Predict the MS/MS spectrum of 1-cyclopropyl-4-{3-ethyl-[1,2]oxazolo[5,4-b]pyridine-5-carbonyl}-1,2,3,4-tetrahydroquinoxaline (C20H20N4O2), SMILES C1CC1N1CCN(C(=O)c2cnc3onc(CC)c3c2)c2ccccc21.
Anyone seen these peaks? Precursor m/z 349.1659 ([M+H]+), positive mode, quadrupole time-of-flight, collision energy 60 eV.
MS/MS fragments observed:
above 30% of base peak: 92.0496 [C6H6N+]; 118.0652 [C8H8N+]; 119.0612 [C7H7N2+]; 131.0607 [C8H7N2+]; 132.0684 [C8H8N2+]; 133.0757 [C8H9N2+]; 145.0764 [C9H9N2+]; 147.0557 [C8H7N2O+]; 171.0921 [C11H11N2+]; 173.1078 [C11H13N2+] | 5-30%: 117.0572 [C8H7N+]; 130.0653 [C9H8N+]; 155.0608 [C10H7N2+]; 158.0843 [C10H10N2+]; 182.0773; 209.0728
CCS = 184.0
